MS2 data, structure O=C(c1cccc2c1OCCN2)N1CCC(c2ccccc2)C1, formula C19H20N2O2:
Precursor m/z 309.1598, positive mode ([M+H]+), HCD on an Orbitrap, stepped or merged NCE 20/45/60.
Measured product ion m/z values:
- +++, 30-100%: 309.1600, 162.0548, 131.0854
- ++, 5-30%: 152.0706, 134.0600, 106.0650, 91.0541, 79.0541
- +, 0-5%: 174.0914, 146.0963, 133.0522, 129.0698, 124.0392, 116.0620, 105.0334
